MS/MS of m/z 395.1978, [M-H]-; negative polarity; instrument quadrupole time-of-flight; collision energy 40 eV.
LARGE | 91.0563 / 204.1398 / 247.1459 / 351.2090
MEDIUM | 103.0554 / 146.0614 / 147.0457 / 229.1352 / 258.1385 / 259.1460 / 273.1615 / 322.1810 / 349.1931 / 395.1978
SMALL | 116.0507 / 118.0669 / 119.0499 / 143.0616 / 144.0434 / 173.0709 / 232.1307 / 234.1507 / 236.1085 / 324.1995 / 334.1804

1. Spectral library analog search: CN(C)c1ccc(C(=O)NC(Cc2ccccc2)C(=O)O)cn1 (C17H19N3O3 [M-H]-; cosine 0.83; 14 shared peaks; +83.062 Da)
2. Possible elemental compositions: C23H28N2O4 (+0.4 ppm), C21H30F2N2OS (+1.0 ppm), C17H34FN2O3PS (+9.8 ppm); 77 CHNOPSFCl formulas within 10 ppm
3. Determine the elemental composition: C23H28N2O4
4. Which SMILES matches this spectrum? CC1CN(Cc2ccc(C(=O)NC(Cc3ccccc3)C(=O)O)cc2)CC(C)O1
5. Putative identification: (2R)-2-({4-[(2,6-dimethylmorpholin-4-yl)methyl]phenyl}formamido)-3-phenylpropanoic acid
